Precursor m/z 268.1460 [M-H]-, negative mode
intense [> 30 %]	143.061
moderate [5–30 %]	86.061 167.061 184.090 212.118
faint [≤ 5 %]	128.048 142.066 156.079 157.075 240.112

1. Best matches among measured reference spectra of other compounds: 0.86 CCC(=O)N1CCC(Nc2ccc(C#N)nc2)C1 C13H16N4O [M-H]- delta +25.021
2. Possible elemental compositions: C16H19N3O (+1.7 ppm), C13H20FN3O2 (-2.5 ppm), C11H25FNO3P (-8.7 ppm), C12H25ClFNO2 (-9.3 ppm), C10H24ClN3O3 (+9.9 ppm); 12 CHNOPSFCl formulas within 10 ppm
3. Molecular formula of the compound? C16H19N3O
4. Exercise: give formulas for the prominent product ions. 212.118 C13H14N3-, 167.061 C11H7N2-, 157.075 C10H9N2-, 143.061 C9H7N2-, 86.061 C4H8NO-
5. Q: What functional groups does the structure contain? amide; benzene ring; pyridine; pyrrolidine
6. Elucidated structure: CCC(=O)N1CCC(Nc2ccnc3ccccc23)C1
7. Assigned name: 1-{3-[(quinolin-4-yl)amino]pyrrolidin-1-yl}propan-1-one
8. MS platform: Bruker timsTOF Pro 2
9. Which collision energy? 40 eV
10. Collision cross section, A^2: 168.7
